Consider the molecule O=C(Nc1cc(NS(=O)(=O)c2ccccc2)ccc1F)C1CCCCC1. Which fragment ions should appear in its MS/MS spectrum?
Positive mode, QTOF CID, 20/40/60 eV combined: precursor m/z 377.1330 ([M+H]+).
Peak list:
83.086  20 (C6H11+)
98.040  28
125.051  39 (C6H6FN2+)
126.059  31
235.124  8 (C13H16FN2O+)
236.130  4
267.061  31 (C12H12FN2O2S+)
377.133  100 (C19H22FN2O3S+)
CCS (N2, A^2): 189.3
